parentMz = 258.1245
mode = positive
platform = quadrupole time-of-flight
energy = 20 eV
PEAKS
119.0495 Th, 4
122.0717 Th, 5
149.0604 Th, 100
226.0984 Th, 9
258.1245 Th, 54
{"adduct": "[M+H]+", "neutral_mass": "257.1164", "precursor_ion": "C14H16N3O2+", "fragments": "226.0984 C13H12N3O+; 149.0604 C9H9O2+; 122.0717 C6H8N3+; 119.0495 C8H7O+", "neutral_losses": "CH4O (methanol) to 226.0984", "formula": "C14H15N3O2", "rdbe": "9", "groups": "ester, methoxy, benzene ring, pyrimidine", "smiles": "COC(=O)c1cccc(CNc2nccc(C)n2)c1", "name": "methyl 3-{[(4-methylpyrimidin-2-yl)amino]methyl}benzoate"}
